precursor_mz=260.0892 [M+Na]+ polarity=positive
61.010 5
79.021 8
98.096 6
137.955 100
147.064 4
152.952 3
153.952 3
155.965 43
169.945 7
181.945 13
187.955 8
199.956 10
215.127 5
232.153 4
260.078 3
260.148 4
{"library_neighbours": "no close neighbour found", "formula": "C12H15NO4", "class": "Benzoic acids and derivatives", "groups": "ester, amide, methoxy, benzene ring", "smiles": "CCOc1cc(NC(C)=O)ccc1C(=O)OC", "name": "Ethopabate", "instrument": "Orbitrap ID-X", "collision_energy": "30% (normalized)"}
